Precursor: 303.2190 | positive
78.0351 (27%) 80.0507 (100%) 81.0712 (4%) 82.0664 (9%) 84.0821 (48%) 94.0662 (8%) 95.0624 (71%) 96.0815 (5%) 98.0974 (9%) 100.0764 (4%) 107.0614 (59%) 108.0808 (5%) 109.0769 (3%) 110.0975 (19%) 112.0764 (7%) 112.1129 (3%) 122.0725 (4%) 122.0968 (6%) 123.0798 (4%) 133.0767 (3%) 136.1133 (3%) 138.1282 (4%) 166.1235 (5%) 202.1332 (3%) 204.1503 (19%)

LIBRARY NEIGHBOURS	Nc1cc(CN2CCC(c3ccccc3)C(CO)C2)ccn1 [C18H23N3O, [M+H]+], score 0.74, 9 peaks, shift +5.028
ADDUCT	[M+H]+
CANDIDATE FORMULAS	C14H27FN4O2 (-0.3 ppm), C17H26N4O (+3.5 ppm), C14H30N4OS (-7.6 ppm), C16H30O5 (+7.9 ppm), C10H23FN10 (+8.6 ppm); 9 CHNOPSFCl formulas within 10 ppm
FORMULA	C17H26N4O
PRECURSOR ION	C17H27N4O+
FRAGMENTS	107.0614 C6H7N2+; 95.0624 C5H7N2+; 80.0507 C5H6N+
DIAGNOSTIC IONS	84.0821 = tetrahydropyridinium (piperidine type)
SMILES	Nc1cc(CN2CCC(CN3CCCCC3=O)CC2)ccn1
INSTRUMENT	Bruker timsTOF Pro 2
COLLISION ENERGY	60 eV
CCS	172.9
